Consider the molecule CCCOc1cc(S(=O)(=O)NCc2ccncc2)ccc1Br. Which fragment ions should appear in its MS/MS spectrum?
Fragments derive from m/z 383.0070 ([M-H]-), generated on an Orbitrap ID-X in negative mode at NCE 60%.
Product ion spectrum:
78.9181 100
64.9696 32
170.9438 5
185.9308 4
63.9617 3
169.9362 2
